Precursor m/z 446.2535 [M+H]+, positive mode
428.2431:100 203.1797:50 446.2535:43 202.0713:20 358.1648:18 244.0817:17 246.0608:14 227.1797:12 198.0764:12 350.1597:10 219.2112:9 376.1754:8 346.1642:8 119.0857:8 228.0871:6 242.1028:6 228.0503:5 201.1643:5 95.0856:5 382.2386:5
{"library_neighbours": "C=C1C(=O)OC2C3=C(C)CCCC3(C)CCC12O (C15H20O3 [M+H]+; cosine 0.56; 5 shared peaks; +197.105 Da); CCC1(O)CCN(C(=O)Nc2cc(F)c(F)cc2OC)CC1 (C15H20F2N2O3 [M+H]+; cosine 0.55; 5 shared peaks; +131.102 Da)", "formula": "C25H35NO6", "smiles": "CC=C(C)C1C=CC2CC(C)CC(C)C2C1C(O)=C1C(=O)NC(CC(C)(O)C(=O)O)C1=O", "reported_from": "Chaetomium globosum", "instrument": "Orbitrap ID-X", "collision_energy": "20% (normalized)"}
